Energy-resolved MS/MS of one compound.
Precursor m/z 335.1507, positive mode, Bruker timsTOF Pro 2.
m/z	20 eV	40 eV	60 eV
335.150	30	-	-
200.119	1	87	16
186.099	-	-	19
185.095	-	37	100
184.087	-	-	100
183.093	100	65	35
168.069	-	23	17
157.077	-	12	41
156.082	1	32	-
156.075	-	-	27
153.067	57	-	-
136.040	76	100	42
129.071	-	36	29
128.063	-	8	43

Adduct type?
[M+H]+
What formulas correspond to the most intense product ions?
200.119 C12H14N3+; 184.087 C11H10N3+; 183.093 C12H11N2+; 168.069 C11H8N2+; 157.077 C10H9N2+; 153.067 C7H9N2O2+; 136.040 C7H6NO2+
Top-ranked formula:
C19H18N4O2
Canonical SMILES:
Cc1ccc(C(=O)NC(C)c2ccc(-c3cncnc3)cc2)c(=O)[nH]1
